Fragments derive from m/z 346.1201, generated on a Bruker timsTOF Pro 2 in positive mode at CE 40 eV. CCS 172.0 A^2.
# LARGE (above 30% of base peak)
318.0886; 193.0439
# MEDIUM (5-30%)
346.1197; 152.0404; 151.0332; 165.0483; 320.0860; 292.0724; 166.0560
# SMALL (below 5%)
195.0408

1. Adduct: [M+H]+
2. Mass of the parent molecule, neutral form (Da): 345.1123
3. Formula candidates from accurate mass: C15H18F3N3OS (+1.6 ppm), C14H20ClF4NO2 (+2.8 ppm), C12H20ClN7OS (-3.0 ppm), C12H26Cl2N3O2P (-3.3 ppm), C10H13F2N9O3 (+5.5 ppm); 74 CHNOPSFCl formulas within 10 ppm
4. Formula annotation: C15H18F3N3OS
5. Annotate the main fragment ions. 318.0886 C13H15F3N3OS+; 292.0724 C11H13F3N3OS+; 193.0439 C9H9N2OS+; 165.0483 C8H9N2S+; 152.0404 C7H8N2S+
6. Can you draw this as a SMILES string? Cc1cn2c(CCC(=O)N(CC(F)(F)F)C3CCC3)csc2n1
